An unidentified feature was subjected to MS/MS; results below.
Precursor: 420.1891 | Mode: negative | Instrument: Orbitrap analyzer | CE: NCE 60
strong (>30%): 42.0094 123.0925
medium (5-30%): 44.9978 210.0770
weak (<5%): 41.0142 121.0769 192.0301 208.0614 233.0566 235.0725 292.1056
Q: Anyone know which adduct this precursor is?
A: [M+HCOO]-
Q: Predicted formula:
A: C18H25N5O4
Q: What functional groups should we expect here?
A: amide, methoxy, benzene ring
Q: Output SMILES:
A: COc1cc(C(=O)NCc2nnnn2C2CCCCC2)cc(OC)c1OC
